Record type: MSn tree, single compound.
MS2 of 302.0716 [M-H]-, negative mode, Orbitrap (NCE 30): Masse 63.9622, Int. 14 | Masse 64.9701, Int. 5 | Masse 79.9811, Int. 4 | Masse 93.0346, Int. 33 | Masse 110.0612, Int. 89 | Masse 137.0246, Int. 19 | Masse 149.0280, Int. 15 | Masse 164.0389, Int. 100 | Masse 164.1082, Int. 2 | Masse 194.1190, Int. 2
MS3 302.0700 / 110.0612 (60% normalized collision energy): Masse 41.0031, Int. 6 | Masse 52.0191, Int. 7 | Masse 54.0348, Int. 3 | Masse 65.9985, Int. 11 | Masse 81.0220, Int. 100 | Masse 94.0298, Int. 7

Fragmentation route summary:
C12H16NO6S-, minus C6H8O5S gives C6H8NO-
Formula: C12H17NO6S
Smiles: Cc1oc(CNS(=O)(=O)CC2CCCO2)cc1C(=O)O
